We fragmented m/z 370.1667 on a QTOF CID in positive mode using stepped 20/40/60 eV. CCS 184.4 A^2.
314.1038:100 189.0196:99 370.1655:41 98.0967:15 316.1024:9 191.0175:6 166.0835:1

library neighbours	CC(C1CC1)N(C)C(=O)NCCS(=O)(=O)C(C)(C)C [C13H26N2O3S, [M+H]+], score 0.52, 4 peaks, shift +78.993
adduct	[M+Na]+
candidate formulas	C18H31Cl2NO (-2.3 ppm), C16H29NO5S (+2.4 ppm), C9H26FN7O4S (+6.8 ppm); 37 CHNOPSFCl formulas within 10 ppm
formula	C16H29NO5S
fragments	314.1038 C12H21NNaO5S+, 98.0967 C6H12N+
groups	ester, amide, sulfone, piperidine
smiles	CC1CCCC(C(=O)OC(C)(C)C)N1C(=O)CS(=O)(=O)C(C)C
name	rac-tert-butyl (2R,6R)-6-methyl-1-[2-(propane-2-sulfonyl)acetyl]piperidine-2-carboxylate
